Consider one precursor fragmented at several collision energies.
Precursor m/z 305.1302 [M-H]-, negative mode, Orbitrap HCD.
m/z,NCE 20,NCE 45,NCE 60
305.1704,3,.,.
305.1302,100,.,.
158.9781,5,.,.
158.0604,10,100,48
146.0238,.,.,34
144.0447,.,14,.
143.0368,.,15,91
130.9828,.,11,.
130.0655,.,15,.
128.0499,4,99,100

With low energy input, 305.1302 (C19H17N2O2-) is the prominent product ion; with high energy input, 128.0499 (C9H6N-) is.
FRAGMENTS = 158.0604 C10H8NO-; 144.0447 C9H6NO-; 143.0368 C9H5NO-; 130.0655 C9H8N-; 128.0499 C9H6N-
FORMULA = C19H18N2O2
SMILES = CCc1ccccc1NC(=O)c1ccnc2ccc(OC)cc12
NAME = N-(2-ethylphenyl)-6-methoxyquinoline-4-carboxamide
